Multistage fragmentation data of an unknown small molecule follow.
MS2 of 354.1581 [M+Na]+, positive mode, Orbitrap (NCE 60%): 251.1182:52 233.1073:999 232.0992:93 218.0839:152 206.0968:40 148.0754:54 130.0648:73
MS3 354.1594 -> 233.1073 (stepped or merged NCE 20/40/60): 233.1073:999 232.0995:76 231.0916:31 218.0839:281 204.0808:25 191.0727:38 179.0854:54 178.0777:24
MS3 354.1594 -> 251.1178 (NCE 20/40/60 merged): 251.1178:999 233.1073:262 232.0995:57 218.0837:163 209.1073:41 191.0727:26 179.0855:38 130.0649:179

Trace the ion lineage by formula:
C21H21N3NaO+ -(C5H8NNaO)-> C16H13N2+
Proposed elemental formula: C21H21N3O. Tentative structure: Cc1ccc2nc(C(=O)N3CCCC3)cc(Nc3ccccc3)c2c1.
